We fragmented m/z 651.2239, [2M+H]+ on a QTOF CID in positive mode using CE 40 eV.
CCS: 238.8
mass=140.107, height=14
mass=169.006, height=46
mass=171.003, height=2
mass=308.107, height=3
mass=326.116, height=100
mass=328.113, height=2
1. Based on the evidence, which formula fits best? C16H20ClNO4
2. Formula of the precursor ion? C32H41Cl2N2O8+
3. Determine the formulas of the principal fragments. 326.116 C16H21ClNO4+, 169.006 C8H6ClO2+, 140.107 C8H14NO+
4. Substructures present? carboxylic acid; amide; methoxy; benzene ring; piperidine; aryl chloride
5. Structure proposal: COc1cc(C(=O)N2CCCCC2CCC(=O)O)ccc1Cl
